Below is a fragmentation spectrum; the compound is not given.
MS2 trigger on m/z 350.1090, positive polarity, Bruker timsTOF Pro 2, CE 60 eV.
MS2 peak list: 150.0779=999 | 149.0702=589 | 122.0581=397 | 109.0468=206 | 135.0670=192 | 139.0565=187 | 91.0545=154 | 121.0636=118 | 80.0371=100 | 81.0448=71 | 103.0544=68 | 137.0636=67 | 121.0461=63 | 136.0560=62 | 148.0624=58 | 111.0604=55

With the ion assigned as [M+H]+, the free molecule has mass 350.1090 - 1.0073 = 349.1017.
85 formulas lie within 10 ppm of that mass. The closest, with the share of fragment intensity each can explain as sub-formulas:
C10H11F4N9O -1.6 ppm, 100%
C15H16FN5O2S +2.4 ppm, 100%
C20H13F2N3O -2.7 ppm, 100%
C12H15ClF3N7 -3.5 ppm, 100%
C11H16FN5O7 -4.7 ppm, 100%
Peak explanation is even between C15H16FN5O2S and C10H11F4N9O. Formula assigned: C15H16FN5O2S (+2.4 ppm, RDBE 10).
Given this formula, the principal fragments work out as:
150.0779 C6H8N5+, loss of C9H9FO2S
135.0670 C6H7N4+, loss of C9H10FNO2S
121.0461 C8H6F+, loss of C7H11N5O2S
103.0544 C8H7+, loss of C7H10FN5O2S
91.0545 C7H7+, loss of C8H10FN5O2S; benzyl/tropylium
Output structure Cc1nnc2ccc(NC(C)c3ccc(S(C)(=O)=O)c(F)c3)nn12, formula C15H16FN5O2S.
